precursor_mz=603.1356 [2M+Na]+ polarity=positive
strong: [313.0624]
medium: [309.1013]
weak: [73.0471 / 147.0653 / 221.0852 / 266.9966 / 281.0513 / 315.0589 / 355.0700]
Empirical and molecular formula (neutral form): C14H14N2O3S. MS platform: Bruker timsTOF Pro 2. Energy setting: 20/40/60 eV combined. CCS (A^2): 232.8.
